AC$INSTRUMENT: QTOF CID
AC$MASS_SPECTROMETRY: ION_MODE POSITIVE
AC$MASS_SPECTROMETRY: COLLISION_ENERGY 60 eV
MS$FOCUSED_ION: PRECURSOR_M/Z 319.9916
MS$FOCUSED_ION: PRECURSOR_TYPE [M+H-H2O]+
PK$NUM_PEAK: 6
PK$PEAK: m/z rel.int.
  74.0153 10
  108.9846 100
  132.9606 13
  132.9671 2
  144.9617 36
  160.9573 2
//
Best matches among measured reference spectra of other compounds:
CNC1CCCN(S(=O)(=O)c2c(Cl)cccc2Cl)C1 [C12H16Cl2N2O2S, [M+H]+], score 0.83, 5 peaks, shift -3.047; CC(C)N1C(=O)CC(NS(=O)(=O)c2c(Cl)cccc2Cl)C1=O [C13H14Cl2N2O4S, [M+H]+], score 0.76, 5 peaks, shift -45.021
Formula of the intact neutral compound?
C12H13Cl2NO4S
Fragment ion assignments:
144.9617 C6H3Cl2+; 108.9846 C6H2Cl+; 74.0153 C6H2+
Q: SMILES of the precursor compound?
O=C(O)C1CCC(NS(=O)(=O)c2c(Cl)cccc2Cl)C1
